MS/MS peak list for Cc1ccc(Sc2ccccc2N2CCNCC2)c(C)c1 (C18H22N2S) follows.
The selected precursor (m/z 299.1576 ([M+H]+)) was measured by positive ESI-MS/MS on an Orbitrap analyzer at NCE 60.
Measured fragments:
|mass|RA|annotation|
|---:|---:|---:|
|150.0374|1.000|C8H8NS+|
|109.0106|0.964|C6H5S+|
|120.0808|0.342|C8H10N+|
|117.0573|0.279|C8H7N+|
|44.0494|0.193|C2H6N+|
|136.0217|0.139|C7H6NS+|
|118.0651|0.120|C8H8N+|
|119.0730|0.101|C8H9N+|
|148.0217|0.094|C8H6NS+|
|106.0651|0.092|C7H8N+|
|213.0615|0.061|C13H11NS+|
|56.0493|0.048|C3H6N+|
|149.0296|0.044|C8H7NS+|
|70.0649|0.043|C4H8N+|
|133.1013|0.036||
|147.0918|0.033|C9H11N2+|
|44.9793|0.031||
|91.0541|0.028|C7H7+|
|164.0533|0.025|C9H10NS+|
|131.0856|0.022|C10H11+|
